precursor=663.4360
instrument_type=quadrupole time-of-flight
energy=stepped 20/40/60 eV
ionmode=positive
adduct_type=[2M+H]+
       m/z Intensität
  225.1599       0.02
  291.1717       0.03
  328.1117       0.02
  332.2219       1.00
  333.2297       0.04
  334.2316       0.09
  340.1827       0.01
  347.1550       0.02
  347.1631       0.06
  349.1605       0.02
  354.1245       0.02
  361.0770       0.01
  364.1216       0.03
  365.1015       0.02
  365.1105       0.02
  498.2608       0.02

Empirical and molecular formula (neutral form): C20H29NO3
Annotate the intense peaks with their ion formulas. 332.2219 C20H30NO3+
Total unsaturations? 7
